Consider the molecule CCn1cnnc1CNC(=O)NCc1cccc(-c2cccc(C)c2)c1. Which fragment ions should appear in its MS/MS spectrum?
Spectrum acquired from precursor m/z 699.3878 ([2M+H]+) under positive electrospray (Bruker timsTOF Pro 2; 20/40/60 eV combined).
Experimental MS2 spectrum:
| m/z | intensity % | assignment |
| ---: | ---: | ---: |
| 350.198 | 100 | C20H24N5O+ |
| 181.102 | 4 | C14H13+ |
| 153.078 | 32 | C6H9N4O+ |
| 127.098 | 79 | C5H11N4+ |
| 110.071 | 7 | C5H8N3+ |
| 98.071 | 9 | C4H8N3+ |
CCS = 254.0
